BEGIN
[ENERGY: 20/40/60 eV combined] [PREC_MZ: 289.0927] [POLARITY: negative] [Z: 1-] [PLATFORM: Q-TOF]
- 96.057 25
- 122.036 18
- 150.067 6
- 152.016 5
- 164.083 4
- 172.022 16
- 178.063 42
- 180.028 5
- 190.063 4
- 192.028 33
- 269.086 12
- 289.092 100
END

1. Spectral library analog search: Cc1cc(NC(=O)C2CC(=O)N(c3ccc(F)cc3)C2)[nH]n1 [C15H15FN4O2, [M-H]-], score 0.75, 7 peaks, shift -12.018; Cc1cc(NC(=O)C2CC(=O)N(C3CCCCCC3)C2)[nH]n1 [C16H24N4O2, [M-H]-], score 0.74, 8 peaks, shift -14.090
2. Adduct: [M-H]-
3. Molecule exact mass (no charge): 290.0991
4. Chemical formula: C11H13F3N4O2
5. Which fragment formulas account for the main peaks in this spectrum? 192.028 C7H5F3NO2-; 178.063 C8H8N3O2-; 172.022 C7H4F2NO2-; 122.036 C5H4N3O-; 96.057 C4H6N3-
6. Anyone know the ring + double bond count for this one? 6
7. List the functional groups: amide, lactam, pyrazole, trifluoromethyl
8. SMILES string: Cc1cc(NC(=O)C2CC(=O)N(CC(F)(F)F)C2)[nH]n1
